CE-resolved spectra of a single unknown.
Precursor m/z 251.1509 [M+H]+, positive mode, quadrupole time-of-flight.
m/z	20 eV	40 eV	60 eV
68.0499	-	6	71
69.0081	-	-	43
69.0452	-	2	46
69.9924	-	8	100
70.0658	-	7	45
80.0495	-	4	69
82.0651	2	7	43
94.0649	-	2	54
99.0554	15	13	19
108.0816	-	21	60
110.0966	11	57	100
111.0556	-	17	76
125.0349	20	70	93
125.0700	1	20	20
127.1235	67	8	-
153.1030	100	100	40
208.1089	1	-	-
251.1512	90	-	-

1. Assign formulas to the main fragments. 153.1030 C8H13N2O+; 127.1235 C7H15N2+; 125.0700 C6H9N2O+; 125.0349 C5H5N2O2+; 111.0556 C5H7N2O+; 110.0966 C7H12N+; 108.0816 C7H10N+; 99.0554 C4H7N2O+
2. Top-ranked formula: C12H18N4O2
3. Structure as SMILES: Cc1cc(NC(=O)NC2CCN(C3CC3)C2)no1
